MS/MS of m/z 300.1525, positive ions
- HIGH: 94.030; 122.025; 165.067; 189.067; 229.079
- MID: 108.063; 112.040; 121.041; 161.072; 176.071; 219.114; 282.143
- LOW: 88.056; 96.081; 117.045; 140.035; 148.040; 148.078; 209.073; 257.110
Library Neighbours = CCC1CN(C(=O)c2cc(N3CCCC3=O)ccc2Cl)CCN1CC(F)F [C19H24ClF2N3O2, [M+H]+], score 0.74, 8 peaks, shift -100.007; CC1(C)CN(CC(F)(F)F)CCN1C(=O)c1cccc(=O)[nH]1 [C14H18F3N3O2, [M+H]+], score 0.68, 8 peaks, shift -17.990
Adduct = [M+H]+
Formula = C14H19F2N3O2
Fragments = 229.079 C10H11F2N2O2+; 219.114 C12H15N2O2+; 189.067 C10H9N2O2+; 165.067 C8H9N2O2+; 122.025 C6H4NO2+
Groups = amide, tertiary amine, pyridine, piperazine
Smiles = CCC1CN(C(=O)c2cccc(=O)[nH]2)CCN1CC(F)F
Instrument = Bruker timsTOF Pro 2
Collision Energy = 40 eV
Ccs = 164.9
